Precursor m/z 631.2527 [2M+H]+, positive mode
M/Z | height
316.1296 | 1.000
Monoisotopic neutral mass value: 315.1219
Best-fit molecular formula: C16H17N3O4
Which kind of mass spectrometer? Bruker timsTOF Pro 2
Collision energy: 20 eV
Collision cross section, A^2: 231.1
